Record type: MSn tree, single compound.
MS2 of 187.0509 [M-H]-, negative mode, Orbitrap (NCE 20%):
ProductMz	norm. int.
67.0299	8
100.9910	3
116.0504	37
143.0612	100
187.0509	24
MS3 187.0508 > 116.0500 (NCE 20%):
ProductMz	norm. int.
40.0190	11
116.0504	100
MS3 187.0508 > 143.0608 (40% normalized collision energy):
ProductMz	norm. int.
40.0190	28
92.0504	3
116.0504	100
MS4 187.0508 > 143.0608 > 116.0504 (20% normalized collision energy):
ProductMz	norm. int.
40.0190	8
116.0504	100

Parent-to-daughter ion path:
C10H7N2O2- -(CO2)-> C9H7N2- -(CHN)-> C8H6N-
formula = C10H8N2O2
name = 3-(1H-pyrazol-1-yl)benzoic acid
smiles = c1(-n2cccn2)cccc(C(=O)O)c1
